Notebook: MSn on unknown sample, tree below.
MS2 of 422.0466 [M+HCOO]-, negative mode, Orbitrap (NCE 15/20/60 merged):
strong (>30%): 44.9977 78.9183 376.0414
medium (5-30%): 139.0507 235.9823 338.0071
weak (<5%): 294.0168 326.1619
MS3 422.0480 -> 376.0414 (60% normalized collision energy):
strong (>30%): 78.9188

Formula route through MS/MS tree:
C16H17BrN5O4- -(CH2O2)-> C15H15BrN5O2-
Which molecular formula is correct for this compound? C15H16BrN5O2. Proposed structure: CN1CCC(NC(=O)Nc2cnn(-c3ccccc3Br)c2)C1=O.
